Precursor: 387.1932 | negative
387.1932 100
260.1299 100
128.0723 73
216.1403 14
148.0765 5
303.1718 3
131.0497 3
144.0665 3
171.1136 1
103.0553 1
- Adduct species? [M-H]-
- Mass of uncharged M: 388.1998
- Which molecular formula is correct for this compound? C21H28N2O5
- Functional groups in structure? carboxylic acid, amide, benzene ring, piperidine, morpholine
- Propose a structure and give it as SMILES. O=C(O)CC1CN(C(=O)C2CCN(C(=O)CCc3ccccc3)CC2)CCO1
- Which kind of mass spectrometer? Bruker timsTOF Pro 2
- Collision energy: stepped 20/40/60 eV
- CCS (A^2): 194.6
